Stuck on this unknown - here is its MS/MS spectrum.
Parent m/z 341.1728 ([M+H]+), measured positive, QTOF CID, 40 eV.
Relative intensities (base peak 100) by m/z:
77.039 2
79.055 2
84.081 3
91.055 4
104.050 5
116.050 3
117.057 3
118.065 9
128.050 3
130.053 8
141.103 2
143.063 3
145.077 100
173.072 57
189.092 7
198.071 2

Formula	C17H20N6O2
Name	3-(dimethylamino)-5-[2-(5-oxo-2,5-dihydro-1H-1,2,4-triazol-3-yl)piperidine-1-carbonyl]benzonitrile
Smiles	C1(c2nc(=O)[nH][nH]2)CCCCN1C(=O)c1cc(C#N)cc(N(C)C)c1
